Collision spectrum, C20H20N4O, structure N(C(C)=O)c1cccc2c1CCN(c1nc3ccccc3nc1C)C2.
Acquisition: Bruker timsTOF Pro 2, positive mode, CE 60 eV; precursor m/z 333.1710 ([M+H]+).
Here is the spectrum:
77.0386	7	C6H5+
102.0341	31	C7H4N+
105.0702	10	C8H9+
115.0549	18	C9H7+
117.0579	60	C8H7N+
120.0814	13	C8H10N+
130.0657	13	C9H8N+
132.0815	68	C9H10N+
143.0612	100	C9H7N2+
145.0767	25	C9H9N2+
172.0876	14	C10H10N3+
CCS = 173.3
